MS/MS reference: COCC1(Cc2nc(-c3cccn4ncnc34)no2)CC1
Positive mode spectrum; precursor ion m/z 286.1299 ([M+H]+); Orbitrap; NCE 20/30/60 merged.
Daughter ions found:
- LARGE, >30%: 67.054, 160.062, 226.109, 254.104, 286.130
- MEDIUM, 5-30%: 65.038, 67.018, 82.065, 95.049, 106.040, 133.051, 145.051
